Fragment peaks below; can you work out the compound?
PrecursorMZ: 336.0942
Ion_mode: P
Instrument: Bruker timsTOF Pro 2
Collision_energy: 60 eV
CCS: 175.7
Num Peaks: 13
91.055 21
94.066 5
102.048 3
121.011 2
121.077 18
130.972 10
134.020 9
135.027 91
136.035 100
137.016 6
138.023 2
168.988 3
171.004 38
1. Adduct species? [M+H]+
2. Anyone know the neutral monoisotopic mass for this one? 335.0859
3. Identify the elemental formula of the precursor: C16H19ClN3OS+
4. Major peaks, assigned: 171.004 C8H8ClS+; 136.035 C8H8S+; 135.027 C8H7S+; 134.020 C8H6S+; 130.972 C5H4ClS+; 121.077 C7H9N2+; 94.066 C6H8N+
5. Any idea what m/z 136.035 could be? C8H8S+
6. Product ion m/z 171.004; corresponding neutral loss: C8H11N3O
7. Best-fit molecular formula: C16H18ClN3OS
8. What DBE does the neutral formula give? 9
9. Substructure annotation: amide; thiophene; pyrazole; aryl chloride
10. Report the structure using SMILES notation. O=C(NC1CCCc2sc(Cl)cc21)C1CCc2[nH]ncc2C1
